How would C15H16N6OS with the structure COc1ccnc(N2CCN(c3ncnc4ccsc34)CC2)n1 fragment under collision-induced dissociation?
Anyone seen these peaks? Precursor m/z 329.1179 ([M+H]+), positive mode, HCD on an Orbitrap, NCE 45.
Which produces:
* 116.0494:4%
* 151.0323:4%
* 152.0817:22%
* 165.1135:4%
* 178.0434:52%
* 178.0976:100%
* 179.0928:5%
* 199.1227:3%
* 204.0592:6%
* 329.1175:5%
